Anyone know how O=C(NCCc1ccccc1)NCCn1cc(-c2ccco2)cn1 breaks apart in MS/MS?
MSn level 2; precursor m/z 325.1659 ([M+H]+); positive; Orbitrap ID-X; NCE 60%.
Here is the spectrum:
# Mass, Relative, label
204.0781, 25, C10H10N3O2+
191.1190, 11, C11H15N2O+
161.0718, 17, C9H9N2O+
135.0558, 17, C7H7N2O+
106.0654, 13, 
105.0701, 100, C8H9+
70.0289, 17, C3H4NO+
44.0496, 42, C2H6N+
